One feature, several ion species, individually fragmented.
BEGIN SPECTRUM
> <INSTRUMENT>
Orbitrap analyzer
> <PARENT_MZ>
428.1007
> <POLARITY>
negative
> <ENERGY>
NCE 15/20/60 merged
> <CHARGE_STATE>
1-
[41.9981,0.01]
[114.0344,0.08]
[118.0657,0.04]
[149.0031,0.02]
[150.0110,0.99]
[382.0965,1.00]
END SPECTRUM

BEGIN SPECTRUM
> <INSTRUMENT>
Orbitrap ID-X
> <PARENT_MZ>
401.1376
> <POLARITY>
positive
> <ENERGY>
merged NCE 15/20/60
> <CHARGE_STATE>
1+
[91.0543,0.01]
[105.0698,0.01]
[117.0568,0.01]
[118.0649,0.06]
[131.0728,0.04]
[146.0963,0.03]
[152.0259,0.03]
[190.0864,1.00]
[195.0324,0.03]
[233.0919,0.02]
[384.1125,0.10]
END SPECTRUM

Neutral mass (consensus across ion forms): 383.1025 from 428.1007 as [M+HCOO]-, 383.1038 from 401.1376 as [M+NH4]+
What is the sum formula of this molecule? C20H18ClN3O3. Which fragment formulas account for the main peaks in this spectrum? from the [M+HCOO]- precursor, 382.0965 C20H17ClN3O3-, 150.0110 C8H5ClN-, 118.0657 C8H8N-, 114.0344 C8H4N-. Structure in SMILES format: CC(NC(=O)c1cc2cc(Cl)ccc2[nH]1)c1cccc(N2CCOC2=O)c1.
